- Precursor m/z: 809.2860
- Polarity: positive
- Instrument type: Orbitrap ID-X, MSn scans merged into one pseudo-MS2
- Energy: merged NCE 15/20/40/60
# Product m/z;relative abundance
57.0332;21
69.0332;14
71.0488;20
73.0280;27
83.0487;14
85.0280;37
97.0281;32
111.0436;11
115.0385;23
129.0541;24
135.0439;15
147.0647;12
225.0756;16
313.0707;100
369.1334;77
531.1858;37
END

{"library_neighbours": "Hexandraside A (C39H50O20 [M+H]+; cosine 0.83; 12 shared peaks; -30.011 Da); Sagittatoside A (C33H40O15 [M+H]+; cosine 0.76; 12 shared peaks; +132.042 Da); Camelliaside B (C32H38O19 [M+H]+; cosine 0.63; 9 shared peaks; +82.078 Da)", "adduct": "[M+H]+", "neutral_mass": "808.2790", "formula": "C38H48O19", "class": "Phenylpropanoids and polyketides > Flavonoids > Flavonoid glycosides", "np_class": "Shikimates and Phenylpropanoids > Flavonoids", "name": "Epimedin B", "smiles": "COc1ccc(-c2oc3c(CC=C(C)C)c(OC4OC(CO)C(O)C(O)C4O)cc(O)c3c(=O)c2OC2OC(C)C(O)C(O)C2OC2OCC(O)C(O)C2O)cc1", "main_genus": "Epimedium"}
